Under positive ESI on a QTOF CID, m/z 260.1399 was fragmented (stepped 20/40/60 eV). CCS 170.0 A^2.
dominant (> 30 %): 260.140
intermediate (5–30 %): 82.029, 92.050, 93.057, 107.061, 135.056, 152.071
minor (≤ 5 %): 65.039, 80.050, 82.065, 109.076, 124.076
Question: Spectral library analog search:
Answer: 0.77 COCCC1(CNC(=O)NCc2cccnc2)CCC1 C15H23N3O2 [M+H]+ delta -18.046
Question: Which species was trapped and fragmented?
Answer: [M+H]+
Question: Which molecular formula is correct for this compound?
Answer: C14H17N3O2
Question: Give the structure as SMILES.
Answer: Cc1noc(C(C)C)c1C(=O)NCc1cccnc1
